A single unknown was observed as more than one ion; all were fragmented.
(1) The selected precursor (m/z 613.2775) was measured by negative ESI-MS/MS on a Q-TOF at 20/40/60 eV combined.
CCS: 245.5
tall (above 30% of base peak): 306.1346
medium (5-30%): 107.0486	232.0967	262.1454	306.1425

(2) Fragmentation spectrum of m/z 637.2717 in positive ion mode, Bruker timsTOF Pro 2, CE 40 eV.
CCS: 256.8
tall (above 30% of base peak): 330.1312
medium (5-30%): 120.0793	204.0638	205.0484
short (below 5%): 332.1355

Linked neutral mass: 307.1424 from 613.2775 as [2M-H]-, 307.1412 from 637.2717 as [2M+Na]+
Question: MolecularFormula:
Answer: C16H21NO5
Question: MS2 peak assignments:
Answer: from the [2M-H]- precursor, 306.1346 C16H20NO5-, 262.1454 C15H20NO3-, 232.0967 C13H14NO3-, 107.0486 C7H7O-
Question: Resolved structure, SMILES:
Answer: COc1cc(OC)cc(C(=O)NC2(C(=O)O)CCCCC2)c1
